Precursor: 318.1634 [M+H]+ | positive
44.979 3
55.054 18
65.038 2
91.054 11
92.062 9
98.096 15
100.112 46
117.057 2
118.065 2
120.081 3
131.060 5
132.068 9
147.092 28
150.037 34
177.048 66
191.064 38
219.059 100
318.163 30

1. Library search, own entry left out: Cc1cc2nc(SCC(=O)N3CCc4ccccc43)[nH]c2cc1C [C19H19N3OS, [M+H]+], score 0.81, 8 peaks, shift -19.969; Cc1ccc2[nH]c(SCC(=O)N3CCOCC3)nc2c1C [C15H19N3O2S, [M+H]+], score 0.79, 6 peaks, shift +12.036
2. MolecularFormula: C17H23N3OS
3. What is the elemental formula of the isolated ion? C17H24N3OS+
4. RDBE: 8
5. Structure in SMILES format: Cc1cc2nc(SCC(=O)N3CCCCCC3)[nH]c2cc1C
6. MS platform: Orbitrap ID-X, MSn scans merged into one pseudo-MS2
7. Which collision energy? stepped or merged NCE 20/30/40/60
